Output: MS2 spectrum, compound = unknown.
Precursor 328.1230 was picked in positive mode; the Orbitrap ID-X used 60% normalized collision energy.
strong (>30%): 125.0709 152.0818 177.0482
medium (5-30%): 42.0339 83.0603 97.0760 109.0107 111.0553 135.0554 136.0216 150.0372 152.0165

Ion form [M+H]+; neutral M computed as 328.1230 - 1.0073 = 327.1157.
The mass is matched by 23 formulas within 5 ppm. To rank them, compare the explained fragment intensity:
C16H17N5OS +1.0 ppm, 100%
C13H18FN5O2S -2.4 ppm, 100%
C14H22N3O2PS -4.0 ppm, 100%
Rather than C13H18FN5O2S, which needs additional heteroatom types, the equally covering C16H17N5OS is selected (+1.0 ppm, RDBE 11).
Consistent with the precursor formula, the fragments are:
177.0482 C9H9N2S+, loss of C7H9N3O
152.0818 C7H10N3O+, loss of C9H8N2S
136.0216 C7H6NS+, loss of C9H12N4O
135.0554 C7H7N2O+, loss of C9H11N3S
111.0553 C5H7N2O+, loss of C11H11N3S
83.0603 C4H7N2+, loss of C12H11N3OS
42.0339 C2H4N+, loss of C14H14N4OS
Which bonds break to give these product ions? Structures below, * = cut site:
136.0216 *c1nsc2ccccc12
111.0553 *c1nccnc1OC
83.0603 *N1CCN(*)CC1
It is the C16H17N5OS compound drawn as C1CN(c2nccnc2OC)CCN1c1nsc2ccccc12.
